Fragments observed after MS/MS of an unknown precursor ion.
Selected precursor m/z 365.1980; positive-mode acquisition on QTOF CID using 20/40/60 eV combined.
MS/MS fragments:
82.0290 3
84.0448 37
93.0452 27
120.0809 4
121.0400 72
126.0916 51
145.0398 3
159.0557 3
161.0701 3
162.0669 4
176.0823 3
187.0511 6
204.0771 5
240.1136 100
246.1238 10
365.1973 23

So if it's [M+H]+, the molecule itself is 365.1980 - 1.0073 = 364.1907 Da.
Got 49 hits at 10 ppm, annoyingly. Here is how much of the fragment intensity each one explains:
C12H26FN8O2P +1.9 ppm, 98%
C21H24N4O2 +2.2 ppm, 100%
C19H29N2O3P -2.4 ppm, 100%
C11H25FN10OS -2.8 ppm, 96%
C14H21FN10O +6.4 ppm, 97%
Coverage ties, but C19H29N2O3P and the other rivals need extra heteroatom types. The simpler C21H24N4O2 is right (+2.2 ppm; RDBE 12).
Subformula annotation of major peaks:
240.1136 C14H14N3O+, loss of C7H11NO
126.0916 C7H12NO+, loss of C14H13N3O
121.0400 C6H5N2O+, loss of C15H20N2O
93.0452 C5H5N2+, loss of C16H20N2O2
84.0448 C4H6NO+, loss of C17H19N3O
Product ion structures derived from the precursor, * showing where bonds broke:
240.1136 *Nc1ncccc1C(=O)N1CCc2ccccc21
126.0916 *C1CC(=O)N(C(C)C)C1
121.0400 *Nc1ncccc1C(*)=O
93.0452 *Nc1ncccc1*
Answer: C21H24N4O2, CC(C)N1CC(Nc2ncccc2C(=O)N2CCc3ccccc32)CC1=O
